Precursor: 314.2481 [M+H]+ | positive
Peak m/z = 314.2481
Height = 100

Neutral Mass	313.2406
Candidate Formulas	C21H31NO (+0.8 ppm), C11H29F2N7O (+2.1 ppm), C18H32FNO2 (-2.8 ppm), C16H31F4N (+5.0 ppm)
Formula	C21H31NO
Instrument	Orbitrap ID-X
Collision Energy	NCE 20
